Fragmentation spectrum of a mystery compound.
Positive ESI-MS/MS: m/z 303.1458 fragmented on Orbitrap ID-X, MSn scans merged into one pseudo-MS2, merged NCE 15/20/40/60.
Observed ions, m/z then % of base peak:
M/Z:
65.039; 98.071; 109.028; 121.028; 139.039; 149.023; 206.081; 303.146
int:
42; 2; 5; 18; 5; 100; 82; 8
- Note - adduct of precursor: [M+H]+
- m/z 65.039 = C5H5+
- If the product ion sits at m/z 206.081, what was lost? C4H7N3
- Neutral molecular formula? C15H18N4O3
- Enter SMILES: Cc1nc(C)n(C(C)CNC(=O)c2ccc3c(c2)OCO3)n1
